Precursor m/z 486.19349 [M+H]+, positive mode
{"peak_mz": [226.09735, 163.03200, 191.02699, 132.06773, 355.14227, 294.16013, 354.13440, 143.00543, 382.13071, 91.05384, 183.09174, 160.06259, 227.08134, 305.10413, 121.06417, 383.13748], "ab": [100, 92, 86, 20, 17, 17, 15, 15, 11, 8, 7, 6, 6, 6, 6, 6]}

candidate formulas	C19H34ClFN3O6P (+0.9 ppm), C23H32FNO7S (-4.4 ppm), C27H27N5O2S (-4.8 ppm); 128 CHNOPSFCl formulas within 5 ppm
formula	C27H27N5O2S
smiles	CC(C)CCn1c(SCc2cc(=O)n3ccccc3n2)nc2c(-c3ccccc3)cn(C)c2c1=O
instrument	Orbitrap ID-X
collision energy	NCE 60%
